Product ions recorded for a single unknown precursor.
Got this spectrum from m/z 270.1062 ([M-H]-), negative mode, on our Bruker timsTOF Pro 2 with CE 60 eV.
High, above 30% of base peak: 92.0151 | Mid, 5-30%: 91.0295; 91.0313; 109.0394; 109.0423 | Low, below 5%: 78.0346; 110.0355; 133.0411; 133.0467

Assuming [M-H]-, subtracting the adduct gives 270.1062 + 1.0073 = 271.1135 Da for the neutral.
Mass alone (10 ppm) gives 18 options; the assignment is C12H15F2N3O2, error +0.9 ppm, RDBE 6.
Proposed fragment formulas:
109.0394 C5H5N2O-, loss of C7H9F2NO
91.0295 C5H3N2-, loss of C7H11F2NO2
78.0346 C5H4N-, loss of C7H10F2N2O2
Annotated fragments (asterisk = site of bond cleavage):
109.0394 *Nc1cccc(O*)n1
91.0295 *Nc1cccc(*)n1
78.0346 *c1cccc(*)n1
The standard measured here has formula C12H15F2N3O2 and structure O=C(NCC1CC1)Nc1cccc(OCC(F)F)n1.
